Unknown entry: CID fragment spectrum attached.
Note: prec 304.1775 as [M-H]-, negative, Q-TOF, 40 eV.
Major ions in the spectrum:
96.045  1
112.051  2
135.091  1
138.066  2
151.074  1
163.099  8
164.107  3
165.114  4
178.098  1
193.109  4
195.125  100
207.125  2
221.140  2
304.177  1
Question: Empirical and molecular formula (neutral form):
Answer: C15H23N5O2
Question: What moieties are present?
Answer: methoxy; tertiary amine; piperidine
Question: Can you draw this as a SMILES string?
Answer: COCc1n[nH]c(C2CCCCN2Cc2c(C)noc2C)n1
